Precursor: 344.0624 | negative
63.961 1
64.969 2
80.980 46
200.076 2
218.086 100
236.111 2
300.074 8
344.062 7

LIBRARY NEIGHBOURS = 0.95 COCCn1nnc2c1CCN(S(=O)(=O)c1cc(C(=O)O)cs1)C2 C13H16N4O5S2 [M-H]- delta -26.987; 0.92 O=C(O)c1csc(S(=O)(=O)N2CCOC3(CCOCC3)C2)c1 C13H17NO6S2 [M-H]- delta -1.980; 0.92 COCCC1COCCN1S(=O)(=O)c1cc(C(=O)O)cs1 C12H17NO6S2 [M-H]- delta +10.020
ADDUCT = [M-H]-
NEUTRAL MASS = 345.0705
FORMULA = C14H19NO5S2
FRAGMENTS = 300.074 C13H18NO3S2-, 218.086 C9H16NO3S-, 80.980 C4HS-
GROUPS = carboxylic acid, sulfonamide, thiophene
NAME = 5-{[cyclopropyl(oxan-2-yl)methyl]sulfamoyl}thiophene-3-carboxylic acid
SMILES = O=C(O)c1csc(S(=O)(=O)NC(C2CC2)C2CCCCO2)c1
INSTRUMENT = Bruker timsTOF Pro 2
COLLISION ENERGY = stepped 20/40/60 eV
CCS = 196.8
